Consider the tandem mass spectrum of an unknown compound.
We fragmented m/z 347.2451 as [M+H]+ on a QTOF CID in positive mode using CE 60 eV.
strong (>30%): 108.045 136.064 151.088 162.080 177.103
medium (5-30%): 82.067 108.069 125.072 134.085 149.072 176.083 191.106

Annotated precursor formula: C19H31N4O2+
Top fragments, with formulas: 177.103 C10H13N2O+, 162.080 C9H10N2O+, 151.088 C8H11N2O+, 149.072 C8H9N2O+, 136.064 C7H8N2O+, 134.085 C8H10N2+, 108.069 C6H8N2+, 108.045 C6H6NO+
What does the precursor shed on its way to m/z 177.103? C9H18N2O
Which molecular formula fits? C19H30N4O2
Note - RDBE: 7
Anyone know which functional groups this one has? amide; methoxy; tertiary amine; pyridine; piperidine; piperazine
Q: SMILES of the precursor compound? COc1ccc(N2CCN(CC(=O)N3CC(C)CC(C)C3)CC2)nc1
